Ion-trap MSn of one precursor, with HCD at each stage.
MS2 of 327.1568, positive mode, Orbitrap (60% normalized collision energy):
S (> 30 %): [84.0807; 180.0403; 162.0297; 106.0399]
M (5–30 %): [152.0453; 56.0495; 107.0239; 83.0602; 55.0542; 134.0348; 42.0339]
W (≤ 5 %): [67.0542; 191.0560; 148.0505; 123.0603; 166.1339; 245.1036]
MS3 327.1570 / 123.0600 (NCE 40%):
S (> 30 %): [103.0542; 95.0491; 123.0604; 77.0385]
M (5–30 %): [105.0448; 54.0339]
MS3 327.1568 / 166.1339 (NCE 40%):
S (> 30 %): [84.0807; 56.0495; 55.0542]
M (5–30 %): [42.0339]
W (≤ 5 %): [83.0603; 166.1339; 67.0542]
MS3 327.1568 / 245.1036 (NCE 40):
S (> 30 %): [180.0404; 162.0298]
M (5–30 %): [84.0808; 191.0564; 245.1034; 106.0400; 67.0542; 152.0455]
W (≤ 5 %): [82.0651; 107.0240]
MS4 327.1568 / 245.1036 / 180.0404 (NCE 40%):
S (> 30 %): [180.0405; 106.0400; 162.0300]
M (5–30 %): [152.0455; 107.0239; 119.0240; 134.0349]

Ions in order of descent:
C16H19N6O2+, minus C7H3N3O2 gives C9H16N3+
C16H19N6O2+, minus C4H6N2 gives C12H13N4O2+
{"adduct": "[M+H]+", "formula": "C16H18N6O2", "smiles": "Cc1cnn(C2CCN(C(=O)c3ccnc4[nH]c(=O)[nH]c34)CC2)c1"}
